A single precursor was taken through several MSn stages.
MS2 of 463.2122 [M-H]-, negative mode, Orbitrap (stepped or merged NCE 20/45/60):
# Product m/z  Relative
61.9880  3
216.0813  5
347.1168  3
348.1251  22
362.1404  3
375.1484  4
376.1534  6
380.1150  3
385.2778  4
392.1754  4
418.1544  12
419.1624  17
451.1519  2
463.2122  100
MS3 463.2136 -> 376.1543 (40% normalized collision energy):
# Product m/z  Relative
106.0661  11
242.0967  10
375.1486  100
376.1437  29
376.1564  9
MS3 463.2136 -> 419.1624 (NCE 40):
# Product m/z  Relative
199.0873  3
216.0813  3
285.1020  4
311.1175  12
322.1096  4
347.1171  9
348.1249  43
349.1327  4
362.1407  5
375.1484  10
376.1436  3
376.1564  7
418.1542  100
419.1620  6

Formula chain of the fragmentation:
C29H27N4O2- -(C2H6N)-> C27H21N3O2-
What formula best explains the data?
C29H28N4O2
Give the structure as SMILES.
CCNC(=O)C#Cc1ccc2c(C(=Nc3ccc(CN(C)C)cc3)c3ccccc3)c(O)[nH]c2c1
